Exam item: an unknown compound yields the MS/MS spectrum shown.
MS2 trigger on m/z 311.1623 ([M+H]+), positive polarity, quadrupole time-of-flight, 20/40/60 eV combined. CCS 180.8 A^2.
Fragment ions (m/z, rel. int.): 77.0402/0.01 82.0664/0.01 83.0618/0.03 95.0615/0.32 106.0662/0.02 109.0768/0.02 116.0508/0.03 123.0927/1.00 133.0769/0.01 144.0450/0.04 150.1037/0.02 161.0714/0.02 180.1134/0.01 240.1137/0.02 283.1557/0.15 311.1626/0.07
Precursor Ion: C16H19N6O+
Formula: C16H18N6O
Rdbe: 11
Smiles: Cc1cc(CC(C)NC(=O)c2cn(-c3ccccc3)nn2)n[nH]1
